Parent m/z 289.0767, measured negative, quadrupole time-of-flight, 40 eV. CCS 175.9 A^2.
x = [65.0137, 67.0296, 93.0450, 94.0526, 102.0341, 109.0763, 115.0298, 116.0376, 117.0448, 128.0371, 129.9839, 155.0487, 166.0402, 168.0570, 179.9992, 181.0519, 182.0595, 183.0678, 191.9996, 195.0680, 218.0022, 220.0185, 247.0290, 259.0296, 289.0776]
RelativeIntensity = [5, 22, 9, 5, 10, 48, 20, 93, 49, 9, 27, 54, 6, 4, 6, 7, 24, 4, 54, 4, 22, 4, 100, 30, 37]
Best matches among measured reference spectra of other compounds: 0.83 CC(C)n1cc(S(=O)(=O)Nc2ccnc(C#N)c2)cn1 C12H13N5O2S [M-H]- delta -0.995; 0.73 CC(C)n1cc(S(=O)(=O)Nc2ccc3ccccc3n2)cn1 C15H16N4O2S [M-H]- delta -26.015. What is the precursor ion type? [M-H]-. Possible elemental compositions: C13H14N4O2S (+0.8 ppm), C21H10N2 (-1.5 ppm), C8H14F4N4OS (+5.3 ppm), C12H19ClN2O2S (-5.5 ppm), C14H15N2O3P (+6.7 ppm); 48 CHNOPSFCl formulas within 10 ppm. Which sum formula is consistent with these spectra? C13H14N4O2S. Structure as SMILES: C(C)(C)n1cc(S(=O)(=O)Nc2ccccc2C#N)cn1.
